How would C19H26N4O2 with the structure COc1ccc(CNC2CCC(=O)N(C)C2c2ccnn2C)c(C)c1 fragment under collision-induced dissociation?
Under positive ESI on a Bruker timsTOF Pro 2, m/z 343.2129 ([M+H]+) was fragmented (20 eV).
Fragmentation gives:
- abundant: 135.0811
- less abundant: 190.0997 343.2168 161.0702 147.0906
- low abundance: 105.0320 195.1249 341.1972
Ion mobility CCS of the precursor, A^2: 272.4
